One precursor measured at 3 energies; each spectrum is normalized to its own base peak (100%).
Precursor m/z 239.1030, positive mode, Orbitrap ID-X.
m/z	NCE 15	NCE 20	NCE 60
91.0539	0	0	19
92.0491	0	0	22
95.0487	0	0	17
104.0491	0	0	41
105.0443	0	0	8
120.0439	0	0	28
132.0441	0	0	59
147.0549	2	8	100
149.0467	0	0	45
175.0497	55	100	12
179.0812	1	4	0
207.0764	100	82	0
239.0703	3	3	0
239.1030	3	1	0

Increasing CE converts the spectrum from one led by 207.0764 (C10H11N2O3+) to one led by 147.0549 (C8H7N2O+).
adduct	[M+H]+
fragments	207.0764 C10H11N2O3+, 175.0497 C9H7N2O2+, 149.0467 C8H7NO2+, 147.0549 C8H7N2O+, 132.0441 C8H6NO+, 120.0439 C7H6NO+, 104.0491 C7H6N+, 91.0539 C7H7+
formula	C11H14N2O4
smiles	COC(=O)Nc1ccc(C)c(NC(=O)OC)c1
name	Obtucarbamate A
